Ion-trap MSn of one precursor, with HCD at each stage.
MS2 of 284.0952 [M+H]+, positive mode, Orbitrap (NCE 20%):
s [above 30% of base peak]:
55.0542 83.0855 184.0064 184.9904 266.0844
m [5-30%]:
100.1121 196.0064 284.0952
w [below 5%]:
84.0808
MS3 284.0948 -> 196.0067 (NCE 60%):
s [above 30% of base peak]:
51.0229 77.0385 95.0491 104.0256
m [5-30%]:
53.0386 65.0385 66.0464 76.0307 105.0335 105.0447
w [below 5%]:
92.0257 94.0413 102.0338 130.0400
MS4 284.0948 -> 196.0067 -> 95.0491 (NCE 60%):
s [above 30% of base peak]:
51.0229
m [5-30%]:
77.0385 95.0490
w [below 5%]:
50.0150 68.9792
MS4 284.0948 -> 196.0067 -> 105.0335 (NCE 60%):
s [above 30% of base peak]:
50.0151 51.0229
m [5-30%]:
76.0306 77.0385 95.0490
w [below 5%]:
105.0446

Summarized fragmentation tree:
C13H18NO4S+ -(C5H12O)-> C8H6NO3S+ -(CHNO2S)-> C7H5O+
formula	C13H17NO4S
smiles	CC1CCCCN1S(=O)(=O)c1ccccc1C(=O)O
